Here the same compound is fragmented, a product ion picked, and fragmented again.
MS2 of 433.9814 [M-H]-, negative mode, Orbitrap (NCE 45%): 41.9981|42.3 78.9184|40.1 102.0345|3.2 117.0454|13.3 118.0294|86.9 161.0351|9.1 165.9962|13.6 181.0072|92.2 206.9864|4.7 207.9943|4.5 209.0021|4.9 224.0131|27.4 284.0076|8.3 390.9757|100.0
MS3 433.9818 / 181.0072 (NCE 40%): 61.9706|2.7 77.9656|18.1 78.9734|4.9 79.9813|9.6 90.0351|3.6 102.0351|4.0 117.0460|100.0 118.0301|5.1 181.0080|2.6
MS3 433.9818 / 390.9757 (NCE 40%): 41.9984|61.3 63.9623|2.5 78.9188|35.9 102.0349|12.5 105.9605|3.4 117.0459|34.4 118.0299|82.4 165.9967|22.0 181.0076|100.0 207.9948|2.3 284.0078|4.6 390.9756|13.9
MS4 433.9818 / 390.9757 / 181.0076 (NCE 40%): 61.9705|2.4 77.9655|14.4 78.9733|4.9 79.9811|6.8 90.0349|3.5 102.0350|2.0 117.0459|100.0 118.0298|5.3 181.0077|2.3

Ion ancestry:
C17H13BrN3O4S-, minus C10H8BrNO2 gives C7H5N2O2S-
C17H13BrN3O4S-, minus CHNO gives C16H12BrN2O3S-, minus C9H7BrO gives C7H5N2O2S-
1. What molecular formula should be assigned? C17H14BrN3O4S
2. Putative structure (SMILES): Cc1cc(Br)ccc1CC(=O)NS(=O)(=O)c1cccc(-c2nnco2)c1
